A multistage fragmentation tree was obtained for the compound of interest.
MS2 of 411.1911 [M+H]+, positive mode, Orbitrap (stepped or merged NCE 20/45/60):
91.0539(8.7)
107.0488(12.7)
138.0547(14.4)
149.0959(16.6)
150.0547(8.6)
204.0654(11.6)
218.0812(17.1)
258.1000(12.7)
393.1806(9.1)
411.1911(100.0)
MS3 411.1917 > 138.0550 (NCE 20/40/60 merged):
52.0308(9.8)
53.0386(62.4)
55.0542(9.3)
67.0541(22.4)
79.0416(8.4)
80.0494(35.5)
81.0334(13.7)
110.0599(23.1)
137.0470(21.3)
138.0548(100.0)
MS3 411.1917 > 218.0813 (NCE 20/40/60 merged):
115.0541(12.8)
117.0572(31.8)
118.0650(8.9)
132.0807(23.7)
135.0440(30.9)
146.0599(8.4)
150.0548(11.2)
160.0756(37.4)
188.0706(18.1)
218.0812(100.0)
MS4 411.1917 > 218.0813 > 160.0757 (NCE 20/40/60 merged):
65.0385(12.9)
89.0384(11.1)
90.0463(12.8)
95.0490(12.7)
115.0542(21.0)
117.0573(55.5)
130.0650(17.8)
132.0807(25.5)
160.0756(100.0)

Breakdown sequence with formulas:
C23H27N2O5+ -(C16H19NO3)-> C7H8NO2+
C23H27N2O5+ -(C11H15NO2)-> C12H12NO3+ -(C2H2O2)-> C10H10NO+
Suggest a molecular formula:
C23H26N2O5
Report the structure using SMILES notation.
CC(C)c1ccc(OCC(=O)NCC2CC(=O)N(c3ccc4c(c3)OCO4)C2)cc1
